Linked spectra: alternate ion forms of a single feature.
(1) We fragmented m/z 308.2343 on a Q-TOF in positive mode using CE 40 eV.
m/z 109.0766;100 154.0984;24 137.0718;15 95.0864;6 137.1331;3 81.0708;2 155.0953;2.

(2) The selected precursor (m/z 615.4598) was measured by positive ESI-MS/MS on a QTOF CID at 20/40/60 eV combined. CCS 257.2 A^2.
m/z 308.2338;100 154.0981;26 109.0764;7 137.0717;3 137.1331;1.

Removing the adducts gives 307.2270 from 308.2343 as [M+H]+, 307.2263 from 615.4598 as [2M+H]+.
Which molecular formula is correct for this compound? C17H29N3O2
For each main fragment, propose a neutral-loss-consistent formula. from the [2M+H]+ precursor, 308.2338 C17H30N3O2+, 154.0981 C7H12N3O+, 137.0717 C7H9N2O+, 109.0764 C6H9N2+
Best-matching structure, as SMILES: Cc1n[nH]c(C)c1CC(=O)NC1(CO)CC(C)CC(C)(C)C1
